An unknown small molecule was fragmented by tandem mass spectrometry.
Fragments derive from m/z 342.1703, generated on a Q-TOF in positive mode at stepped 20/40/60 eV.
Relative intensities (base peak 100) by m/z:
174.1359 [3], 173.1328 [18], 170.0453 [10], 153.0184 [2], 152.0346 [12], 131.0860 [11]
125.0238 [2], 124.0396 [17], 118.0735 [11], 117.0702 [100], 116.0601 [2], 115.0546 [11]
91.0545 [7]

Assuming [M+H]+, what neutral mass results? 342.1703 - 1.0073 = 341.1630 Da.
10 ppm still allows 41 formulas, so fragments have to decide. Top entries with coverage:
C20H23NO4 +0.9 ppm, 92%
C17H24FNO5 -2.4 ppm, 92%
C17H27NO4S -9.0 ppm, 92%
Fragment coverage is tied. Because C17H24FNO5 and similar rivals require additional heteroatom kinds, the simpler C20H23NO4 is chosen (+0.9 ppm; RDBE 10).
Product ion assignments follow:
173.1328 C13H17+, loss of C7H7NO4
152.0346 C7H6NO3+, loss of C13H18O
131.0860 C10H11+, loss of C10H13NO4
124.0396 C6H6NO2+, loss of C14H18O2
117.0702 C9H9+, loss of C11H15NO4
Which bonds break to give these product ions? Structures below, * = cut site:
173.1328 *C1c2ccccc2CCC1C(C)C
152.0346 *NC(=O)c1ccoc1CC(*)=O
131.0860 *C1CCc2ccccc2C1*
124.0396 *Cc1occc1C(=O)N*
Verdict: 2-(3-{[2-(propan-2-yl)-1,2,3,4-tetrahydronaphthalen-1-yl]carbamoyl}furan-2-yl)acetic acid, formula C20H23NO4, SMILES CC(C)C1CCc2ccccc2C1NC(=O)c1ccoc1CC(=O)O.
